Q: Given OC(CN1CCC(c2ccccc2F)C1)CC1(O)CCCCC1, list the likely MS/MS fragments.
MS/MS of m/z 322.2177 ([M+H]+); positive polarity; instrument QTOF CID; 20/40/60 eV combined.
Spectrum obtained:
m/z: 322.219; h: 100; assignment: C19H29FNO2+ / m/z: 286.198; h: 55; assignment: C19H25FN+ / m/z: 304.208; h: 51; assignment: C19H27FNO+ / m/z: 208.114; h: 38; assignment: C12H15FNO+ / m/z: 178.104; h: 17; assignment: C11H13FN+ / m/z: 149.077; h: 15; assignment: C10H10F+ / m/z: 109.046; h: 15; assignment: C7H6F+ / m/z: 204.119; h: 11; assignment: C13H15FN+ / m/z: 164.088; h: 7; assignment: C10H11FN+ / m/z: 95.087; h: 5; assignment: C7H11+ / m/z: 93.071; h: 4 / m/z: 192.119; h: 3; assignment: C12H15FN+
CCS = 182.7
